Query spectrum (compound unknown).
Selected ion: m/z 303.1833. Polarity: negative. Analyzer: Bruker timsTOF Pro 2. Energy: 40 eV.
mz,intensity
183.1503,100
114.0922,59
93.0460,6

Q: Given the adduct [M-H]-, what is the neutral mass? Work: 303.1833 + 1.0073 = 304.1906 Da.
Q: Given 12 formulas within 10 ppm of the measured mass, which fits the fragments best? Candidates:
C9H24N10S -0.1 ppm, 100%
C13H25FN4O3 -1.6 ppm, 100%
C16H24N4O2 +2.1 ppm, 100%
C11H25ClN8 +5.0 ppm, 100%
C11H22F2N8 -9.8 ppm, 100%
Both C16H24N4O2 and C9H24N10S annotate the same product ions, yet the formula is C16H24N4O2 (+2.1 ppm, RDBE 7).
Fragment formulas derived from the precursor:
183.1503 C10H19N2O-, loss of C6H4N2O
114.0922 C6H12NO-, loss of C10H11N3O
93.0460 C5H5N2-, loss of C11H18N2O2
Explained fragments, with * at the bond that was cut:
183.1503 *N1CCCC(C(=O)NCC(C)C)C1
114.0922 *C(*)C(=O)NCC(C)C
93.0460 *Nc1ccncc1
Match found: C16H24N4O2 / CC(C)CNC(=O)C1CCCN(C(=O)Nc2ccncc2)C1
